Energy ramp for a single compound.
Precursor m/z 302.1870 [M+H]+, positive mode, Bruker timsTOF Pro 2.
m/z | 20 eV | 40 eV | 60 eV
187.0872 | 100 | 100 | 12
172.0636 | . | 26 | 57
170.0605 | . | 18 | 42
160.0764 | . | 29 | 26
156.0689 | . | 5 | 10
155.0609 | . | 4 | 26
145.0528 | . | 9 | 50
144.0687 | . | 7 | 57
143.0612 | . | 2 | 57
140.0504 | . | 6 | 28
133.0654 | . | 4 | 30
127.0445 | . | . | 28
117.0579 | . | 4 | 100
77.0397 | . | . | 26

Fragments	187.0872 C11H11N2O+; 172.0636 C10H8N2O+; 170.0605 C11H8NO+; 156.0689 C10H8N2+; 155.0609 C10H7N2+; 144.0687 C9H8N2+; 143.0612 C9H7N2+; 140.0504 C10H6N+
Formula	C17H23N3O2
Name	{[3-(4-methoxyphenyl)-1H-pyrazol-4-yl]methyl}[(oxan-3-yl)methyl]amine
Smiles	c1(-c2ccc(OC)cc2)n[nH]cc1CNCC1CCCOC1
